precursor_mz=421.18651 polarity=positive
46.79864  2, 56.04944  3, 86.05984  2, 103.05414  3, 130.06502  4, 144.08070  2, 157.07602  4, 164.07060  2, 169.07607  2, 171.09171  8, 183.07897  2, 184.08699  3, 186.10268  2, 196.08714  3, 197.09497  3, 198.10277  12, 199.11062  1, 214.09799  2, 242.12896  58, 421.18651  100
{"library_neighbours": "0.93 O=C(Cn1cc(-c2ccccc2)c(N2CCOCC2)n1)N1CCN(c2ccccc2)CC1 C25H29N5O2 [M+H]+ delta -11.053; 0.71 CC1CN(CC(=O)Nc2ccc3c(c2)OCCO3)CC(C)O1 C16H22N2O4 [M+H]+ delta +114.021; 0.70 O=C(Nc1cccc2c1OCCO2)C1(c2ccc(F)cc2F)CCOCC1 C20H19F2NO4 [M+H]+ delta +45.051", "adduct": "[M+H]+", "formula": "C23H24N4O4", "fragments": "242.12896 C14H16N3O+; 198.10277 C12H12N3+; 157.07602 C10H9N2+; 130.06502 C9H8N+; 103.05414 C8H7+; 56.04944 C3H6N+", "smiles": "N(C(=O)Cn1cc(-c2ccccc2)c(N2CCOCC2)n1)c1ccc2c(c1)OCCO2", "instrument": "Orbitrap ID-X, MSn scans merged into one pseudo-MS2", "collision_energy": "merged NCE 15/20/40/45/60"}
